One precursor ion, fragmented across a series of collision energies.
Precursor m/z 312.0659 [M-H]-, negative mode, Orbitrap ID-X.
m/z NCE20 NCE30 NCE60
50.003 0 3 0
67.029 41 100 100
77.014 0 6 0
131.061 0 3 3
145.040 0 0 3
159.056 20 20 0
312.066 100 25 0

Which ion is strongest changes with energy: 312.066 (C15H11ClN5O-) at the low end, 67.029 (C3H3N2-) at the high end.
Fragments: 67.029 C3H3N2-
Formula: C15H12ClN5O
Smiles: c1cc(Cl)c(C)c(NC(=O)c2ccc(-n3ccnc3)nn2)c1
Name: N-(3-chloro-2-methylphenyl)-6-(1H-imidazol-1-yl)pyridazine-3-carboxamide
